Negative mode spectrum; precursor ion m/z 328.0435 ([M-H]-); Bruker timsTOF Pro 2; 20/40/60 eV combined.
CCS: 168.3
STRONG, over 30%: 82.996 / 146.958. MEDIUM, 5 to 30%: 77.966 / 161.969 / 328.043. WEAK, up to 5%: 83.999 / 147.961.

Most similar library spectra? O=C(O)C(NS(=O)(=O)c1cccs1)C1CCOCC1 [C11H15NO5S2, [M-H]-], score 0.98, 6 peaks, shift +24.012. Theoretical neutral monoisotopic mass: 329.0504. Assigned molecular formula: C12H15N3O4S2. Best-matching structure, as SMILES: Cc1nn(C)c(C)c1C(NS(=O)(=O)c1cccs1)C(=O)O.
